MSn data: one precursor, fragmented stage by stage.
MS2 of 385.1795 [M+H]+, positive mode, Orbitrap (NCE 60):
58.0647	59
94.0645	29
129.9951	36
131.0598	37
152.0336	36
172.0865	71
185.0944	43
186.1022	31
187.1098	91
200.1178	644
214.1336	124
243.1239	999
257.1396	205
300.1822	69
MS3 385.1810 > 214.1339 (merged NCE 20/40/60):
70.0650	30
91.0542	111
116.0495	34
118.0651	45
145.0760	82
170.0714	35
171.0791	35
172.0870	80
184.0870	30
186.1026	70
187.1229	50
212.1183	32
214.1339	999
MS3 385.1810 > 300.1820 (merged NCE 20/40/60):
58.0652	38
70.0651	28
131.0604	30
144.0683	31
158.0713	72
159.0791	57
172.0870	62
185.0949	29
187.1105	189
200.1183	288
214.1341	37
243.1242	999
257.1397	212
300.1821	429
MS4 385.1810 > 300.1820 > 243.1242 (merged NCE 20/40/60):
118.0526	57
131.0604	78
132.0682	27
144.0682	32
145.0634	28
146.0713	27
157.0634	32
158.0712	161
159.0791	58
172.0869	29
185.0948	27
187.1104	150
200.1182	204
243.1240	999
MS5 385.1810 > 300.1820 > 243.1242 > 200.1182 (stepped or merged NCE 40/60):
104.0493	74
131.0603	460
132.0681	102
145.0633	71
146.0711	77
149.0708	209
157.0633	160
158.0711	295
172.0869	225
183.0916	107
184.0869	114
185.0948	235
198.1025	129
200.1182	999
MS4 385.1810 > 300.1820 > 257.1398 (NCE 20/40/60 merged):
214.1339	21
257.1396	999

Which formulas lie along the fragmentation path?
C19H25N6OS+ -(C6H9N3OS)-> C13H16N3+
C19H25N6OS+ -(C3H3NS)-> C16H22N5O+ -(C3H7N)-> C13H15N4O+ -(CHNO)-> C12H14N3+
C19H25N6OS+ -(C3H3NS)-> C16H22N5O+ -(C2H5N)-> C14H17N4O+
Assigned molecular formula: C19H24N6OS. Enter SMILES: CN1CC(c2ccnc(N3CCCC3)n2)C2(C1)CN(C(=O)c1nccs1)C2.
